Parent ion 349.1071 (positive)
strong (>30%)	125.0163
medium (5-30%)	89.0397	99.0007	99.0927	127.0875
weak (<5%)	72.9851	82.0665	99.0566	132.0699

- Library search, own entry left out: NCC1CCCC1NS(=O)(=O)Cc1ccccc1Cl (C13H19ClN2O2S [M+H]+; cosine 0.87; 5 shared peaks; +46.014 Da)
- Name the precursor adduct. [M+H]+
- State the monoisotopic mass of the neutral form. 348.0989
- Formulas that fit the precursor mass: C13H26ClFO3S2 (+0.7 ppm), C19H18F2O2S (+0.8 ppm), C16H17ClN4O3 (+2.6 ppm), C9H11F3N10O2 (-5.8 ppm), C9H14ClFN10O2 (+7.0 ppm); 108 CHNOPSFCl formulas within 10 ppm
- Molecular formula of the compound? C16H17ClN4O3
- Fragment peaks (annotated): 127.0875 C6H11N2O+; 125.0163 C7H6Cl+; 99.0927 C5H11N2+; 89.0397 C7H5+; 82.0665 C5H8N+
- double_bond_equivalents: 10
- Structure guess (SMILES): CCN1CCN(Cc2nc(Cc3ccccc3Cl)no2)C(=O)C1=O
- Identify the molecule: 1-({3-[(2-chlorophenyl)methyl]-1,2,4-oxadiazol-5-yl}methyl)-4-ethylpiperazine-2,3-dione
- Instrument: Bruker timsTOF Pro 2
- Collision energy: 60 eV
- Collision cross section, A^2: 175.5
